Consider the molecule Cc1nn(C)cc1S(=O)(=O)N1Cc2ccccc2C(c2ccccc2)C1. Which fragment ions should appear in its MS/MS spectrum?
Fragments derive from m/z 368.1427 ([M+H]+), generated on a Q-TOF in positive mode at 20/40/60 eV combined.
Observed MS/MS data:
91.055 223
115.054 261
159.023 895
178.078 231
179.085 219
193.101 531
208.113 517
368.144 999
